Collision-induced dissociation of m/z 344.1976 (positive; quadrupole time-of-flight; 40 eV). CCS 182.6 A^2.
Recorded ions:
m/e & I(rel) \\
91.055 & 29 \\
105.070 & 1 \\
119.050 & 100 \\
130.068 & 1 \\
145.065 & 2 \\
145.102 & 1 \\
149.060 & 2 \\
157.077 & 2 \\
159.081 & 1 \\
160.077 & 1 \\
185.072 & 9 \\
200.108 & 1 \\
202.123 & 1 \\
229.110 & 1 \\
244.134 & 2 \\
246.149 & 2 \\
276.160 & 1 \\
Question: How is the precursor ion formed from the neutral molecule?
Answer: [M+H]+
Question: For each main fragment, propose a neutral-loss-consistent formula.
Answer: 185.072 C11H9N2O+; 119.050 C8H7O+; 91.055 C7H7+
Question: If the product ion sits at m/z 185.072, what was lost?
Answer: C8H17NO2
Question: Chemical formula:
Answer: C19H25N3O3
Question: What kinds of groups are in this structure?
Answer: amide, methoxy, benzene ring, morpholine, imidazole
Question: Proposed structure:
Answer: COCC1CN(C(=O)c2cccc(Cn3ccnc3)c2)CC(C)(C)O1
